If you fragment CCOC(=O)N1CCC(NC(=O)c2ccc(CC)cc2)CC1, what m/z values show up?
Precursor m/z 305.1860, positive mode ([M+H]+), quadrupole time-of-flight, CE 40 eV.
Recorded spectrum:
77.0399	4	C6H5+
79.0554	8	C6H7+
103.0551	7	C8H7+
105.0708	27	C8H9+
133.0656	100	C9H9O+
